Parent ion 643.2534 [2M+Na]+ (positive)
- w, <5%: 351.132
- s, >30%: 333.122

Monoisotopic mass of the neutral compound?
310.1317
Anyone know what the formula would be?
C18H18N2O3
What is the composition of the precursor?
C36H36N4NaO6+
Fragment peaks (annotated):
333.122 C18H18N2NaO3+
Instrument:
Bruker timsTOF Pro 2
CE:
20/40/60 eV combined
Collision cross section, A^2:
251.0
